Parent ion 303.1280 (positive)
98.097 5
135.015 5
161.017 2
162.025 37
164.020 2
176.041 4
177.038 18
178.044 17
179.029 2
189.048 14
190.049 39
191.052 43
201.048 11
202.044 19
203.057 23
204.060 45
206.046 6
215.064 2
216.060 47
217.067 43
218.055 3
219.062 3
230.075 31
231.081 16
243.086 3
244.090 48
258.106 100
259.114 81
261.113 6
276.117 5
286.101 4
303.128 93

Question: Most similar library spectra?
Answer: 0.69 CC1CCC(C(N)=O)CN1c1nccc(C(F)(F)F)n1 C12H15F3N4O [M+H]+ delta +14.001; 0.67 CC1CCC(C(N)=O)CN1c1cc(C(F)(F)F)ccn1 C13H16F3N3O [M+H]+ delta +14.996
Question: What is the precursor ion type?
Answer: [M+H]+
Question: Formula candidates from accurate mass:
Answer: C15H18N4OS (+2.0 ppm), C11H24ClFN2O2S (-7.9 ppm), C7H17ClF2N8O (+8.4 ppm), C15H15FN4O2 (+9.3 ppm); 40 CHNOPSFCl formulas within 10 ppm
Question: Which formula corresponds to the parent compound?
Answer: C15H18N4OS
Question: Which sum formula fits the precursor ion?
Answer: C15H19N4OS+
Question: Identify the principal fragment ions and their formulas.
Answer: 259.114 C14H17N3S+, 258.106 C14H16N3S+, 244.090 C13H14N3S+
Question: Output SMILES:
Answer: CC1CCN(c2cc(-c3cccs3)ncn2)C(C(N)=O)C1
Question: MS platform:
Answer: Bruker timsTOF Pro 2
Question: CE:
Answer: 40 eV
Question: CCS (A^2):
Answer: 171.6
